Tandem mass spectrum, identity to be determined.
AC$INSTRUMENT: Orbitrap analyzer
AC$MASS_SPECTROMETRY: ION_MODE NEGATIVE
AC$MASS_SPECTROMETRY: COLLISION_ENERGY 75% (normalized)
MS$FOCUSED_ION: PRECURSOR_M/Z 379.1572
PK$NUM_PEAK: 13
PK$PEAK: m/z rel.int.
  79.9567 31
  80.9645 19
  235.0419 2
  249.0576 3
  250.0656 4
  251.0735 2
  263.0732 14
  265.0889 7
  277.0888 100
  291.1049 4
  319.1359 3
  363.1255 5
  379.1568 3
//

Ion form [M-H]-; neutral M computed as 379.1572 + 1.0073 = 380.1645.
Accurate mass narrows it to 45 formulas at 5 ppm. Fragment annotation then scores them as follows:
C13H25FN6O4S +0.7 ppm, 97%
C10H26F2N6O5S -2.3 ppm, 98%
C20H28O5S -3.3 ppm, 100%
C16H24N6O3S +3.7 ppm, 97%
best_formula=C20H28O5S ppm_error=-3.3 rdbe=7
Explaining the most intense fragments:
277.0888 C15H17O3S-, loss of C5H10O2
265.0889 C14H17O3S-, loss of C6H10O2
263.0732 C14H15O3S-, loss of C6H12O2
80.9645 HO3S-, loss of C20H26O2
79.9567 O3S-, loss of C20H27O2; SO3 radical anion
Substructures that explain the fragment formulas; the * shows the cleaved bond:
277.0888 *CC1(C)c2cc(S(=O)(=O)O)c(C(C)C)cc2CCC1*
265.0889 *C1CCc2cc(C(C)C)c(S(=O)(=O)O)cc2C1(*)C
263.0732 *C1CCc2cc(C(C)C)c(S(=O)(=O)O)cc2C1(*)C
80.9645 *S(=O)(=O)O
What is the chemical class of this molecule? Lipids and lipid-like molecules > Prenol lipids > Diterpenoids
Identified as Ecabet (C20H28O5S); SMILES: CC(C)c1cc2c(cc1S(=O)(=O)O)C1(C)CCCC(C)(C(=O)O)C1CC2
